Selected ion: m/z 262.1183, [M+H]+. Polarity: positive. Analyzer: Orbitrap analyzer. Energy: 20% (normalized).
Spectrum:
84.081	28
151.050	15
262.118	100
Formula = C13H15N3O3
Precursor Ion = C13H16N3O3+
Groups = imide; methoxy; urea; pyridine; pyrrolidine
Smiles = C1(=O)N(c2cccnc2OC)C(=O)C2(C)CCCN12
